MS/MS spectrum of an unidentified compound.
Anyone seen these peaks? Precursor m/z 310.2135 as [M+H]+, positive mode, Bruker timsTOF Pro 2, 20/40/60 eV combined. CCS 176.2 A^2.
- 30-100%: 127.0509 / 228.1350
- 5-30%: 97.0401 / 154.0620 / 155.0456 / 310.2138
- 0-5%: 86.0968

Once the [M+H]+ adduct is accounted for, M = 310.2135 - 1.0073 = 309.2062 Da.
Mass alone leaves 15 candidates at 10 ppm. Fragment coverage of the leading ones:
C13H28FN3O4 -0.5 ppm, 77%
C14H32NO4P -2.2 ppm, 100%
C16H27N3O3 +3.2 ppm, 100%
C11H28ClN7O +5.9 ppm, 90%
Equal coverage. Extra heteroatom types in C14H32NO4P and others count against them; C16H27N3O3 stands (+3.2 ppm, RDBE 5).
The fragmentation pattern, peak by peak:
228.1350 C10H18N3O3+, loss of C6H10
155.0456 C6H7N2O3+, loss of C10H21N
154.0620 C6H8N3O2+, loss of C10H20O
127.0509 C5H7N2O2+, loss of C11H21NO
97.0401 C4H5N2O+, loss of C12H23NO2
It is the C16H27N3O3 compound drawn as Cc1noc(COCC(=O)N(CC(C)C)C2CCCCC2)n1.
